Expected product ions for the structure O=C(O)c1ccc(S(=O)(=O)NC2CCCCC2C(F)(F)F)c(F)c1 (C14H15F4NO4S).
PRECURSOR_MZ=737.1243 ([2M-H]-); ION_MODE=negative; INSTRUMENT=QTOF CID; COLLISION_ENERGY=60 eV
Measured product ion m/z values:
# m/z | Int. | Annotation
304.062 | 100 | C13H13F3NO2S-
284.056 | 9 | C13H12F2NO2S-
240.101 | 68 | 
220.094 | 2 | 
200.088 | 2 | 
153.996 | 2 | 
89.027 | 5 | 
CCS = 244.0
